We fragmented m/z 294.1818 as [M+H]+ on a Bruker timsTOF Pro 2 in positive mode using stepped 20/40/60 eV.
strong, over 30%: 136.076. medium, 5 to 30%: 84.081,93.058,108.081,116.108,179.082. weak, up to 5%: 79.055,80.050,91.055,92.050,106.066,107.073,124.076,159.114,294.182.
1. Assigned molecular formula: C15H23N3O3
2. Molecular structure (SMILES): COCCN(C(=O)NCc1c(C)cc(C)[nH]c1=O)C1CC1
